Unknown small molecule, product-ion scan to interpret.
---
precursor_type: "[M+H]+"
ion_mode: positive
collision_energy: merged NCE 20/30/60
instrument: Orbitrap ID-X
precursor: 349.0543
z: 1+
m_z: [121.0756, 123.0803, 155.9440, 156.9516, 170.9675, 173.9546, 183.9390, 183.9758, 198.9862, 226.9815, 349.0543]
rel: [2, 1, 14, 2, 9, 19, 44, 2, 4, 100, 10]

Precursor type [M+H]+; M(neutral) = 349.0543 - 1.0073 = 348.0470 Da.
Allowing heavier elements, C16H17BrN2O2 fits at -0.9 ppm (RDBE 9).
Can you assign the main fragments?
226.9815 C8H8BrN2O+, loss of C8H10O
198.9862 C7H8BrN2+, loss of C9H10O2
183.9390 C6H3BrNO+, loss of C10H15NO
155.9440 C5H3BrN+, loss of C11H15NO2
Q: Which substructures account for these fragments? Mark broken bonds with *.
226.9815 *CCNC(=O)c1cncc(Br)c1
183.9390 *C(=O)c1cncc(Br)c1
155.9440 *c1cncc(Br)c1
Record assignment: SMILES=Cc1ccc(OCCNC(=O)c2cncc(Br)c2)cc1C; formula=C16H17BrN2O2
